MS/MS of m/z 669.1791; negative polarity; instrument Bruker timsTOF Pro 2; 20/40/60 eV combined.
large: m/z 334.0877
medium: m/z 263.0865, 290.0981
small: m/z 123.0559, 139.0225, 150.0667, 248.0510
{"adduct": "[2M-H]-", "formula": "C15H17N3O4S", "groups": "carboxylic acid, amide, thiophene, pyrazole", "name": "2-methyl-2-(4-{4H,6H,7H-thieno[3,2-c]pyran-2-amido}-1H-pyrazol-1-yl)propanoic acid", "smiles": "CC(C)(C(=O)O)n1cc(NC(=O)c2cc3c(s2)CCOC3)cn1"}
